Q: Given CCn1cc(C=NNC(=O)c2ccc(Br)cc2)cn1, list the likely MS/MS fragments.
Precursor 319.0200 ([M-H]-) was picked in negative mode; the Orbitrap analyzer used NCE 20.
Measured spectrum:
41.9980=5 <CNO->, 78.9182=8 <Br->, 92.0247=26 <C4H2N3->,
95.0608=6 <C5H7N2->, 120.0560=7 <C6H6N3->, 163.0615=8 <C7H7N4O->,
197.9548=17 <C7H5BrNO->, 246.9500=24, 319.0186=100 <C13H12BrN4O->
